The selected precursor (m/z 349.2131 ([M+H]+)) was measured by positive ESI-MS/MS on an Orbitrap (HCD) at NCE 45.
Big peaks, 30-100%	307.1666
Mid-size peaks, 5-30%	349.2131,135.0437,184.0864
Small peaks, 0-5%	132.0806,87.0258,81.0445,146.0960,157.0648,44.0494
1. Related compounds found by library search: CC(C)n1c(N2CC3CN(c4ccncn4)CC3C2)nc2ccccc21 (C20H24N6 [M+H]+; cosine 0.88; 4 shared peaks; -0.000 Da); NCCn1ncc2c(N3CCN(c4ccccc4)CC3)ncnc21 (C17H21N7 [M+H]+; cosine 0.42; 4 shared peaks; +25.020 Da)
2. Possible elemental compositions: C16H29FN2O5 (-0.7 ppm), C20H24N6 (-1.2 ppm), C18H33ClO4 (-2.6 ppm), C17H30F2N2OS (+3.3 ppm), C9H26F2N8O4 (+3.8 ppm); 13 CHNOPSFCl formulas within 5 ppm
3. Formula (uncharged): C20H24N6
4. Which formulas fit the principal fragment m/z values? 307.1666 C17H19N6+; 184.0864 C11H10N3+; 81.0445 C4H5N2+
5. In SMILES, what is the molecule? CC(C)(C)c1ccc(N2CC3CN(c4ccc(C#N)nc4)CC3C2)nn1
